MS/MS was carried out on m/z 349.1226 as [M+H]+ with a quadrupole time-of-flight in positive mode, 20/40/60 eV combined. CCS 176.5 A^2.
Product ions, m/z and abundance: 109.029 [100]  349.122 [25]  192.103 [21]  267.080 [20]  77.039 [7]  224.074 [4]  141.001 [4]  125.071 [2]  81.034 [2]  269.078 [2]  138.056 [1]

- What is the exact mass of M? 348.1144
- Calculated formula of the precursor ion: C17H21N2O4S+
- Determine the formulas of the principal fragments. 267.080 C12H15N2O3S+, 224.074 C11H14NO2S+, 192.103 C11H14NO2+, 109.029 C6H5O2+, 77.039 C6H5+
- Annotation, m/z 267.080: C12H15N2O3S+
- Identify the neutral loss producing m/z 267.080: C5H6O
- Which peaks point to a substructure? 77.039 = phenyl
- Give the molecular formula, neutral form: C17H20N2O4S
- What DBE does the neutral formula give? 9
- Substructures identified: amide, sulfonamide, benzene ring, piperidine, furan
- Structure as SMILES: Cc1ccoc1C(=O)N1CCCC(NS(=O)(=O)c2ccccc2)C1
